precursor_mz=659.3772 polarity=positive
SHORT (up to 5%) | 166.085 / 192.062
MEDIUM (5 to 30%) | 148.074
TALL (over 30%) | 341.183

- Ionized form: [2M+Na]+
- what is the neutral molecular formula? C18H26N2O3
- What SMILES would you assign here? C(=O)(O)C1CC(C)CN(C(=O)NCC(C)(C)c2ccccc2)C1
- Which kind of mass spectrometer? Bruker timsTOF Pro 2
- Collision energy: 60 eV
- CCS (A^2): 252.8
